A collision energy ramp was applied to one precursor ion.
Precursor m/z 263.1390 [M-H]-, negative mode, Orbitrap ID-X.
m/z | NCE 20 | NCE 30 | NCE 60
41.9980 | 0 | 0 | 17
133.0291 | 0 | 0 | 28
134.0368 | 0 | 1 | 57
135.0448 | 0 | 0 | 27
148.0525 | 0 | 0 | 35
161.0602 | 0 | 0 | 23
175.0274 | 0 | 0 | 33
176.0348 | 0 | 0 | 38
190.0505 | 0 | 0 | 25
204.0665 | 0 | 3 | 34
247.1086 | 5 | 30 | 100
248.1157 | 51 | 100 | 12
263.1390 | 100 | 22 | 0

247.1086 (C13H15N2O3-) becomes the base peak at high energy, while 263.1390 (C14H19N2O3-) holds that role at low energy.
Q: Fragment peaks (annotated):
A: 248.1157 C13H16N2O3-; 247.1086 C13H15N2O3-; 204.0665 C11H10NO3-; 190.0505 C10H8NO3-; 176.0348 C9H6NO3-; 175.0274 C9H5NO3-; 161.0602 C10H9O2-; 148.0525 C9H8O2-
Q: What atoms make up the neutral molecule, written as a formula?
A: C14H20N2O3
Q: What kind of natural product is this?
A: Alkaloids > Ornithine alkaloids > Polyamines
Q: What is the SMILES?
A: COc1cc(C=CC(=O)NCCCCN)ccc1O
Q: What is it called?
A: Feruloylputrescine
